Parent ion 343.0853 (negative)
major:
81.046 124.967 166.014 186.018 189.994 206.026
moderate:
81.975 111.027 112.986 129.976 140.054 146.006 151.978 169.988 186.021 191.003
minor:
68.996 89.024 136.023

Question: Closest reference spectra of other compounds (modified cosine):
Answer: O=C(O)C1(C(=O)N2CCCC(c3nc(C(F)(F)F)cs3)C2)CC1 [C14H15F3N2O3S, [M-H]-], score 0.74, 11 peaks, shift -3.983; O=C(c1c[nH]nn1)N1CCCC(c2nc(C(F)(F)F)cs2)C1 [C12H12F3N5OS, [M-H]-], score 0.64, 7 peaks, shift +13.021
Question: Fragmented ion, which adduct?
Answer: [M-H]-
Question: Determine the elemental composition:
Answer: C14H15F3N4OS
Question: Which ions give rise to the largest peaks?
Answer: 206.026 C8H7F3NS-, 166.014 C8H5FNS-, 81.046 C4H5N2-
Question: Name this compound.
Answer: 2-(1H-pyrazol-5-yl)-1-{3-[4-(trifluoromethyl)-1,3-thiazol-2-yl]piperidin-1-yl}ethan-1-one
Question: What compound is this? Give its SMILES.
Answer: O=C(Cc1ccn[nH]1)N1CCCC(c2nc(C(F)(F)F)cs2)C1
Question: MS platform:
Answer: Bruker timsTOF Pro 2
Question: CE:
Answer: 60 eV
Question: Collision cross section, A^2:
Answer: 172.8
